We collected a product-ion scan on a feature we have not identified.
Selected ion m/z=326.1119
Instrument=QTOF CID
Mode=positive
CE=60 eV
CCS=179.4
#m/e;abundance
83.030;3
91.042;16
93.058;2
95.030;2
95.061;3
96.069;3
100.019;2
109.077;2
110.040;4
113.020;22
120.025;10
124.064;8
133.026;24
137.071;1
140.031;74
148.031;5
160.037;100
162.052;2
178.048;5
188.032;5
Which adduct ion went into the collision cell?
[M+H]+
What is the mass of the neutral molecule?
325.1038
What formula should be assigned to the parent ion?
C15H15F3N3O2+
Which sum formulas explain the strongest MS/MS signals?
160.037 C7H5F3N+; 140.031 C7H4F2N+; 120.025 C7H3FN+
Write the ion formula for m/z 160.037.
C7H5F3N+
The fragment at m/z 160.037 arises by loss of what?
C8H10N2O2
Molecular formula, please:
C15H14F3N3O2
What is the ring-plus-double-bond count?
9
What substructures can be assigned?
amide; methoxy; pyridine; trifluoromethyl
Canonical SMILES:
COc1ncc(C)cc1NC(=O)c1cc(C(F)(F)F)cnc1C
